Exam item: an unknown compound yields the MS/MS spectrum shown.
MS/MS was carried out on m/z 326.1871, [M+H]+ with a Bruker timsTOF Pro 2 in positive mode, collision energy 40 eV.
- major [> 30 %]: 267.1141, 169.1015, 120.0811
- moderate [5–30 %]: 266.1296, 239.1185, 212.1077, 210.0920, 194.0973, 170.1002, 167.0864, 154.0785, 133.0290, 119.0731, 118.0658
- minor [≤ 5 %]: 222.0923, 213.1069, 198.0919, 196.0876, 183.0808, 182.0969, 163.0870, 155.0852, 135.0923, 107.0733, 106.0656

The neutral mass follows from [M+H]+ as 326.1871 - 1.0073 = 325.1798 Da.
28 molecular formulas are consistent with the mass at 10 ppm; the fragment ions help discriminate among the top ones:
C12H23N9S +0.3 ppm, 61%
C19H23N3O2 +2.4 ppm, 95%
C14H24ClN7 +5.1 ppm, 67%
C12H20FN9O +7.2 ppm, 75%
C19H23N3O2 (+2.4 ppm, RDBE 10) gives the best fit to the product ions.
Proposed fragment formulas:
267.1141 C16H15N2O2+, loss of C3H9N
266.1296 C16H16N3O+, loss of C3H8O
239.1185 C15H15N2O+, loss of C4H9NO
210.0920 C14H12NO+, loss of C5H12N2O
133.0290 C8H5O2+, loss of C11H19N3
120.0811 C8H10N+, loss of C11H14N2O2
119.0731 C8H9N+, loss of C11H15N2O2
118.0658 C8H8N+, loss of C11H16N2O2
107.0733 C7H9N+, loss of C12H15N2O2
All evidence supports C19H23N3O2 with the connectivity CCCNC(=O)c1cccc(C(=O)NCCc2ccc(C)nc2)c1.
